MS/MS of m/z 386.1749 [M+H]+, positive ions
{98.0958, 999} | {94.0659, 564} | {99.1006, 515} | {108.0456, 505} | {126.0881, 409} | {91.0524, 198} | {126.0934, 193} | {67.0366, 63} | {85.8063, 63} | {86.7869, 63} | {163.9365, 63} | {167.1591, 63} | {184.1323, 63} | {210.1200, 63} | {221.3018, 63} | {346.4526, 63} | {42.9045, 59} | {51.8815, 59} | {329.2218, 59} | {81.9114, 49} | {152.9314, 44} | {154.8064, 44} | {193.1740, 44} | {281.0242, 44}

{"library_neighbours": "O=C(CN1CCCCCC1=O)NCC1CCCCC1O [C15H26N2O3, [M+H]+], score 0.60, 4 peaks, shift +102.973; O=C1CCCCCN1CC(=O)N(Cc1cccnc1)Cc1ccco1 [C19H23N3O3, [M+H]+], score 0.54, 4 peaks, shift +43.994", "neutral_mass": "385.1671", "formula": "C17H27N3O5S", "smiles": "O=C(CN1CCCCCC1=O)N1CC2(C1)C(C(=O)N(C)C)CCS2(=O)=O", "instrument": "Bruker timsTOF Pro 2", "collision_energy": "60 eV", "ccs": "180.9"}
